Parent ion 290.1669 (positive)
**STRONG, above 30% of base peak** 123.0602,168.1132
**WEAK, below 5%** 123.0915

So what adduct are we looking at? [M+H]+. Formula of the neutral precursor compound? C16H20FN3O. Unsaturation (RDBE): 8. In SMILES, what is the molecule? CC(C)c1cnn(CC(=O)NC(C)c2ccc(F)cc2)c1. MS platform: Orbitrap ID-X. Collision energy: NCE 20%.
